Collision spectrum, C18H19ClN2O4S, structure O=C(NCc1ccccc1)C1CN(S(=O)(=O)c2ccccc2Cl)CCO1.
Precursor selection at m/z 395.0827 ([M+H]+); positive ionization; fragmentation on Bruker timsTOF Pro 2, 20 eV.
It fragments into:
91.055 / 999 "C7H7+" | 260.015 / 201 "C10H11ClNO3S+" | 303.021 / 91 "C11H12ClN2O4S+" | 395.084 / 578 "C18H20ClN2O4S+"
Collision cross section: 184.9
